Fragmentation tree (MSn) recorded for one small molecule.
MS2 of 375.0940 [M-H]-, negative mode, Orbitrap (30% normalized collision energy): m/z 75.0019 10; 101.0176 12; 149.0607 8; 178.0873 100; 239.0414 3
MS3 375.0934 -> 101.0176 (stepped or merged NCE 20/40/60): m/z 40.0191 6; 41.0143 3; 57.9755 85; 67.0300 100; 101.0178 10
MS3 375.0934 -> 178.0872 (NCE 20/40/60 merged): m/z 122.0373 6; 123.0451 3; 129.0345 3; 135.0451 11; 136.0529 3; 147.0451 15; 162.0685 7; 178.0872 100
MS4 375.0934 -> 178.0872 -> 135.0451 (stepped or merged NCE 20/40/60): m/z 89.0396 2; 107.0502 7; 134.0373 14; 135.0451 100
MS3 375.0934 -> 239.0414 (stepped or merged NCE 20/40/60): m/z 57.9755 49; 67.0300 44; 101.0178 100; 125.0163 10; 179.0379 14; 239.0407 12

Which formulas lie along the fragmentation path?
C19H20ClN2O2S- -(C16H15ClO2)-> C3H5N2S-
C19H20ClN2O2S- -(C9H8ClNS)-> C10H12NO2- -(C2H5N)-> C8H7O2-
C19H20ClN2O2S- -(C8H8O2)-> C11H12ClN2S-
Formula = C19H21ClN2O2S
Class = Benzazepines
Smiles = Oc1cc2c(cc1O)CN(C(=S)NCCc1ccc(Cl)cc1)CCC2
Name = TO0A0464
